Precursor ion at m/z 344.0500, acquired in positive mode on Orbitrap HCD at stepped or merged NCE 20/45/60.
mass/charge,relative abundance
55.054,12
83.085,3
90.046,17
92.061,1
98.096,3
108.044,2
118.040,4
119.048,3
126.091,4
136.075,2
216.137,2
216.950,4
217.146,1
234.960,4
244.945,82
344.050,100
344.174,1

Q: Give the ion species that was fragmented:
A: [M+H]+
Q: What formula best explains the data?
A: C14H18INO
Q: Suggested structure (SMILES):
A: Cc1ccc(C(=O)N2CCCCCC2)cc1I
